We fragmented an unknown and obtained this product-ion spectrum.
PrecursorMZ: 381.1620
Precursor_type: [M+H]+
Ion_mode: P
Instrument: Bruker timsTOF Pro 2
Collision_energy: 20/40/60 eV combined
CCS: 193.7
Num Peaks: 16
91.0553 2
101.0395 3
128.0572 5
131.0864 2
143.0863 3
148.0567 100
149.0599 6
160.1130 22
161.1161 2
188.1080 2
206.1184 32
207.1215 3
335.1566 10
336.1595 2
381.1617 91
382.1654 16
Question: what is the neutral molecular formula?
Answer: C22H21FN2O3
Question: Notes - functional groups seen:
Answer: carboxylic acid; amide; benzene ring; indole; piperidine; aryl fluoride
Question: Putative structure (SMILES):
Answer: O=C(Cc1c[nH]c2ccc(F)cc12)N1CCC(C(=O)O)(c2ccccc2)CC1
